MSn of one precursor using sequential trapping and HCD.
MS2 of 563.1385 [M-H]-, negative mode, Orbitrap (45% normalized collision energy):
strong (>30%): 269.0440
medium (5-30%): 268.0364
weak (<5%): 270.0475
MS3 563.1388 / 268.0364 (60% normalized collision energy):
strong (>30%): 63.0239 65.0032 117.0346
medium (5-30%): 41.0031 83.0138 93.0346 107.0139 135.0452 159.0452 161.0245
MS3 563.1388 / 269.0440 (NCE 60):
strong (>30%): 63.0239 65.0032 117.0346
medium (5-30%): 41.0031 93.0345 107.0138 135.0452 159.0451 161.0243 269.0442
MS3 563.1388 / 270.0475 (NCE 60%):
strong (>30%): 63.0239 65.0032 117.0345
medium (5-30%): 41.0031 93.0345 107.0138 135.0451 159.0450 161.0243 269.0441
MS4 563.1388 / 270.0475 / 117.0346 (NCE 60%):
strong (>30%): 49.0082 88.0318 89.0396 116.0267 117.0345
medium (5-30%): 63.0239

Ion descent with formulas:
C26H27O14-, minus C11H19O9 gives C15H8O5-
C26H27O14-, minus C11H18O9 gives C15H9O5-
Question: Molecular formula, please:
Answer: C26H28O14
Question: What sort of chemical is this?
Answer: Flavonoid glycosides
Question: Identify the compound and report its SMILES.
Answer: O=c1cc(-c2ccc(O)cc2)oc2cc(OC3OC(CO)C(O)C(O)C3OC3OCC(O)(CO)C3O)cc(O)c12
Question: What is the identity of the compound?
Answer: apiin
